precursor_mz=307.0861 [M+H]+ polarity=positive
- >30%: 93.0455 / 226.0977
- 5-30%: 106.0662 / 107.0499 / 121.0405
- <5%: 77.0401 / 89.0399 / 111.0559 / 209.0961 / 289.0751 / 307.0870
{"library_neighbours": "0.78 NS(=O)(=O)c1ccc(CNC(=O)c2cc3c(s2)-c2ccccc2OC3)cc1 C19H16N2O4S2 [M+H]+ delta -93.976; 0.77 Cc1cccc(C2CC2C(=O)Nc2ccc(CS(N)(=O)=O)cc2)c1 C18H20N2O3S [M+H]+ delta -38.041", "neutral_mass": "306.0787", "candidate_formulas": "C7H13F3N4O6 (+0.3 ppm), C14H20Cl2O3 (-0.4 ppm), C13H14N4O3S (+0.5 ppm), C7H20Cl2N6OS (-2.7 ppm), C13H11FN4O4 (+7.8 ppm); 66 CHNOPSFCl formulas within 10 ppm", "formula": "C13H14N4O3S", "fragments": "226.0977 C13H12N3O+, 121.0405 C6H5N2O+, 106.0662 C7H8N+, 93.0455 C5H5N2+", "diagnostic_ions": "77.0401 = phenyl", "smiles": "Cc1cnc(C(=O)Nc2ccc(CS(N)(=O)=O)cc2)cn1", "name": "5-methyl-N-[4-(sulfamoylmethyl)phenyl]pyrazine-2-carboxamide", "instrument": "Bruker timsTOF Pro 2", "collision_energy": "stepped 20/40/60 eV", "ccs": "241.4"}
